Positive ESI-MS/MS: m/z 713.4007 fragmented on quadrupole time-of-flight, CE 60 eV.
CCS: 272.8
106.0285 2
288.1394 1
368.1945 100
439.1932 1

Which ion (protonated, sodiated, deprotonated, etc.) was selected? [2M+Na]+. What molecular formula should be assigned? C19H27N3O3. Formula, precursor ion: C38H54N6NaO6+. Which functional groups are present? amide, pyridine, piperidine. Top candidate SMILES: CC(C)C(=O)Nc1cc(C(=O)N2CCC(C3CCCO3)CC2)ccn1. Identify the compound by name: 2-methyl-N-{4-[4-(oxolan-2-yl)piperidine-1-carbonyl]pyridin-2-yl}propanamide.
